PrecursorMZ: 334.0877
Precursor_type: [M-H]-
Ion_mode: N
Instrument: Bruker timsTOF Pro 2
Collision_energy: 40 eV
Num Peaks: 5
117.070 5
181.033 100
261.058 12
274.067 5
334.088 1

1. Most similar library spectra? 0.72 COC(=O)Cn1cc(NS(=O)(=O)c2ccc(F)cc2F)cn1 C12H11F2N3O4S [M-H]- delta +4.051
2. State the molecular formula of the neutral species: C15H17N3O4S
3. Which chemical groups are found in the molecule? ester, methoxy, sulfonamide, benzene ring, pyrazole
4. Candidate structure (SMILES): COC(=O)Cn1cc(NS(=O)(=O)c2ccc3c(c2)CCC3)cn1
